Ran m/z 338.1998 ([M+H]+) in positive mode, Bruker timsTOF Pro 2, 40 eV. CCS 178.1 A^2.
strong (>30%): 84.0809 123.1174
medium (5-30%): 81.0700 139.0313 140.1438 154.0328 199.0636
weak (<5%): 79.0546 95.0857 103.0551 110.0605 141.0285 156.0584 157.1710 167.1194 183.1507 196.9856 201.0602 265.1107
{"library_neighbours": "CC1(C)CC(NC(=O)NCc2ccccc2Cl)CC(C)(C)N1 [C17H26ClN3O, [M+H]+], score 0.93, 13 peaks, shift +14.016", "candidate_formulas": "C18H28ClN3O (+1.3 ppm), C15H29ClFN3O2 (-2.1 ppm), C17H33Cl2NO (-4.1 ppm), C11H25ClFN9 (+5.9 ppm); 23 CHNOPSFCl formulas within 10 ppm", "formula": "C18H28ClN3O", "fragments": "199.0636 C9H12ClN2O+, 140.1438 C9H18N+, 139.0313 C8H8Cl+, 123.1174 C9H15+, 95.0857 C7H11+, 84.0809 C5H10N+, 81.0700 C6H9+", "diagnostic_ions": "84.0809 = tetrahydropyridinium (piperidine type)", "name": "1-[2-(2-chlorophenyl)ethyl]-3-(2,2,6,6-tetramethylpiperidin-4-yl)urea", "smiles": "Clc1ccccc1CCNC(=O)NC1CC(C)(C)NC(C)(C)C1"}
